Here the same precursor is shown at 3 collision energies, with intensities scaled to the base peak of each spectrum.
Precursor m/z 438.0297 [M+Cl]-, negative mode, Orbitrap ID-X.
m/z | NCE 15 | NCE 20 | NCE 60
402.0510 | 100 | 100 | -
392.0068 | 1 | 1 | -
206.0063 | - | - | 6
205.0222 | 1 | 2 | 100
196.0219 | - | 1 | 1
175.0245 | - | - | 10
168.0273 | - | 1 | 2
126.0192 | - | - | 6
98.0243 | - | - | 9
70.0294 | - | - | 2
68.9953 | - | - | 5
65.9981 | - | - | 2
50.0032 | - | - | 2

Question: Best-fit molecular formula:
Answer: C13H11F6N3O5
Question: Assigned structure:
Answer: CC(O)(CNC(=O)C(F)(F)F)C(=O)Nc1ccc([N+](=O)[O-])c(C(F)(F)F)c1
Question: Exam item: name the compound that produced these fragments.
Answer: Topilutamide
